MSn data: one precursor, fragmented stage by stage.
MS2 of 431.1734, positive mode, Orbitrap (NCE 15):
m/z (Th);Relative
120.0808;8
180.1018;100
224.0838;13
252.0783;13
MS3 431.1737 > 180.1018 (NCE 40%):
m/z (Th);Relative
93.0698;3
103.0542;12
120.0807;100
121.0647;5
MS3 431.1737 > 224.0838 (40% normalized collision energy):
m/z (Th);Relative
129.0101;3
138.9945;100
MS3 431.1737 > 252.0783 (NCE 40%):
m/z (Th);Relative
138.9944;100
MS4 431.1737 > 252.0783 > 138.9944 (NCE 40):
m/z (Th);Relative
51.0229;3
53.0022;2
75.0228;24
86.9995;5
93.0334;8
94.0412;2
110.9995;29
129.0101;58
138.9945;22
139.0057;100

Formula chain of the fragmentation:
C23H28ClN2O4+ -(C13H14ClNO2)-> C10H14NO2+
C23H28ClN2O4+ -(C11H13NO3)-> C12H15ClNO+
C23H28ClN2O4+ -(C10H13NO2)-> C13H15ClNO2+ -(C6H11NO)-> C7H4ClO+
- PRECURSOR_TYPE: [M+H]+
- Based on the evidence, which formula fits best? C23H27ClN2O4
- Resolved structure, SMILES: COC(=O)C(Cc1ccccc1)NC(=O)C(CC(C)C)NC(=O)c1ccc(Cl)cc1
